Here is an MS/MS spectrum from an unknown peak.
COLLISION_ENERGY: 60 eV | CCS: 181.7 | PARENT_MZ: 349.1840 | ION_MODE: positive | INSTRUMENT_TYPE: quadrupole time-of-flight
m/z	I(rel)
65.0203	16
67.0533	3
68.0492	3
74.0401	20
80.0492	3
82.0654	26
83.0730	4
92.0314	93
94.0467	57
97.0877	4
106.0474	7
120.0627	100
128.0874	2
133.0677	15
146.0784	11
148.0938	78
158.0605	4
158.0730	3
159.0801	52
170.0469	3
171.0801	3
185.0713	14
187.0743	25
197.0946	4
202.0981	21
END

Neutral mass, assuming [M+H]+: 349.1840 - 1.0073 = 348.1767 Da.
Elemental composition C18H22F2N4O (+1.6 ppm, RDBE 9), picked from 45 formulas within 10 ppm.
Top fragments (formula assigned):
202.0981 C11H12N3O+, loss of C7H11F2N
187.0743 C10H9N3O+, loss of C8H14F2N
148.0938 C7H12F2N+, loss of C11H11N3O
120.0627 C5H8F2N+, loss of C13H15N3O
94.0467 C3H6F2N+, loss of C15H17N3O
92.0314 C3H4F2N+, loss of C15H19N3O
82.0654 C5H8N+, loss of C13H15F2N3O
Our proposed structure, c1(OC)ccc(-c2ccnc(NC3CCN(CC(F)F)CC3)n2)cc1, matches the formula C18H22F2N4O.
Alternative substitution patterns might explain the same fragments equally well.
